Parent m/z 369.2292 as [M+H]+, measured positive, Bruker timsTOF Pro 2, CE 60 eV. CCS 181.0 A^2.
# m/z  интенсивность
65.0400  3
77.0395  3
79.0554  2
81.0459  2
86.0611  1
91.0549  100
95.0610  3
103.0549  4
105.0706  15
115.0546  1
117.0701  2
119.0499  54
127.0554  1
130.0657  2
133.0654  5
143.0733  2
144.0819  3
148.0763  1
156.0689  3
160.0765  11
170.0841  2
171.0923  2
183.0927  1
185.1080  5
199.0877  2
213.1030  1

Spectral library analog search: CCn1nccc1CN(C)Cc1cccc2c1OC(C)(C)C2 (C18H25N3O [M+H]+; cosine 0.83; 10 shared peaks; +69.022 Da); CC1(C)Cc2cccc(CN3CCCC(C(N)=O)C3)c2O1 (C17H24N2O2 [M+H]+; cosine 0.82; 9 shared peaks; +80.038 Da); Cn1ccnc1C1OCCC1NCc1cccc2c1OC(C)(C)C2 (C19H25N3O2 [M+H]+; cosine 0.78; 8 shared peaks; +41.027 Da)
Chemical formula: C21H28N4O2
Determine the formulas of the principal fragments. 185.1080 C12H13N2+; 160.0765 C10H10NO+; 133.0654 C9H9O+; 119.0499 C8H7O+; 103.0549 C8H7+; 95.0610 C5H7N2+; 91.0549 C7H7+; 65.0400 C5H5+
Marker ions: 91.0549 = benzyl/tropylium; 77.0395 = phenyl
Anyone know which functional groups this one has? amide, tertiary amine, benzene ring, morpholine, pyrrolidine, pyrazole
Compound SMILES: Cn1cc(CC2CCN(C(=O)c3cccc(CN4CCOCC4)c3)C2)cn1
